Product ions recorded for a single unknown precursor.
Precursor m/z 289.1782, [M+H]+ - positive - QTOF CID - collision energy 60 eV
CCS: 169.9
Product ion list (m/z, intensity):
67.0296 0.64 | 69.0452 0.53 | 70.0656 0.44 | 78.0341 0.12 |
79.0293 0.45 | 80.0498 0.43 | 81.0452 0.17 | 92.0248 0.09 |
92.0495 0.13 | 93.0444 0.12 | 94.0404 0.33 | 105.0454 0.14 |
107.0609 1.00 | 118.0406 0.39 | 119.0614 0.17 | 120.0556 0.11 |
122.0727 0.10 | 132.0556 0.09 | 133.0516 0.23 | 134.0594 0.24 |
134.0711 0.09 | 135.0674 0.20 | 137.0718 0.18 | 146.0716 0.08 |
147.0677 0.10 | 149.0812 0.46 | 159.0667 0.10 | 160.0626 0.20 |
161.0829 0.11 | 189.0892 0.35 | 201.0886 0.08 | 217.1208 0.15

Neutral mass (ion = [M+H]+): 289.1782 - 1.0073 = 288.1709 Da.
Filtering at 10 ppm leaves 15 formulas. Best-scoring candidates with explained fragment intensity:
C11H21FN6O2 -0.3 ppm, 61%
C12H25N4O2P -2.0 ppm, 67%
C14H20N6O +3.7 ppm, 94%
C11H24N6OS -8.0 ppm, 58%
C13H24N2O5 +8.3 ppm, 47%
Best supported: C14H20N6O, mass error +3.7 ppm, RDBE 8.
Major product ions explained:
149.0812 C7H9N4+, loss of C7H12N2O
118.0406 C6H4N3+, loss of C8H17N3O
80.0498 C5H6N+, loss of C9H15N5O
79.0293 C4H3N2+, loss of C10H18N4O
70.0656 C4H8N+, loss of C10H13N5O
69.0452 C3H5N2+, loss of C11H16N4O
67.0296 C3H3N2+, loss of C11H18N4O
Substructures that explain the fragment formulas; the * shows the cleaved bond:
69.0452 *n1cccn1
67.0296 *n1cccn1
Compound: CC1CCN(c2cc(-n3cccn3)nc(N)n2)CC(C)O1; Formula: C14H20N6O
